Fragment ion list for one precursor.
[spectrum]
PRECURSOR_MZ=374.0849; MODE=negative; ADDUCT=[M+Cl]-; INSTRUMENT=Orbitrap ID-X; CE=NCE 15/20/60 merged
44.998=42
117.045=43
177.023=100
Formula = C17H17N5OS
Smiles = Cc1cccc(NC(=O)CCSc2nnnn2-c2ccccc2)c1
